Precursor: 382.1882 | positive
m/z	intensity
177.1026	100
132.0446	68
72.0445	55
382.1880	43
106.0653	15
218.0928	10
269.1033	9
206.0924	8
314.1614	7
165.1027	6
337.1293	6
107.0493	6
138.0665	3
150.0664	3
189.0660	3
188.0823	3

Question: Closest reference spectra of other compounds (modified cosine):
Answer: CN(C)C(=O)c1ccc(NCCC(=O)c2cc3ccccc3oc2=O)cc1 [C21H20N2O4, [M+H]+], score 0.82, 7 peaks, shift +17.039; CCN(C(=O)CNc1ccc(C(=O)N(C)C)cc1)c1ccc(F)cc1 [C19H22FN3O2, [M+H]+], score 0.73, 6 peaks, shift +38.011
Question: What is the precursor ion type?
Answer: [M+H]+
Question: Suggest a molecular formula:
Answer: C20H23N5O3
Question: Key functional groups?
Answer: amide; urea; benzene ring; pyridine
Question: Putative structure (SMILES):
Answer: CN(C)C(=O)Nc1ccc(CNC(=O)c2ccnc(NC(=O)C3CC3)c2)cc1
Question: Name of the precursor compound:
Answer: 2-cyclopropaneamido-N-({4-[(dimethylcarbamoyl)amino]phenyl}methyl)pyridine-4-carboxamide
Question: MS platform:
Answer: Bruker timsTOF Pro 2
Question: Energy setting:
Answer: 20/40/60 eV combined
Question: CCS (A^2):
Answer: 187.5
